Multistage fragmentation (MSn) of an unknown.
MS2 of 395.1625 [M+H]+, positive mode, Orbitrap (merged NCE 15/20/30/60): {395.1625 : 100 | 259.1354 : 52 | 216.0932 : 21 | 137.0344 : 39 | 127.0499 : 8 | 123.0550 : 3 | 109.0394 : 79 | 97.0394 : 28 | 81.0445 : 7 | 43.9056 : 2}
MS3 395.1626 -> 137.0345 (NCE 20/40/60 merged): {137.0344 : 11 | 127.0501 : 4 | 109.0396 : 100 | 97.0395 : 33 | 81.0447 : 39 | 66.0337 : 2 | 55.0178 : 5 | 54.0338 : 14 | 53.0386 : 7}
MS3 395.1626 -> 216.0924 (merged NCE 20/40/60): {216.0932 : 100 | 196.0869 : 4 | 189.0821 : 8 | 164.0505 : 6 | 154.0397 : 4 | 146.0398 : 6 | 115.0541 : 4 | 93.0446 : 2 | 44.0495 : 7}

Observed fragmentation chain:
C20H20FN6O2+ -(C14H15FN4)-> C6H5N2O2+
C20H20FN6O2+ -(C8H9N3O2)-> C12H11FN3+
formula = C20H19FN6O2
smiles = O=C(Cn1ncccc1=O)N1CCN(c2ncnc(-c3ccccc3)c2F)CC1
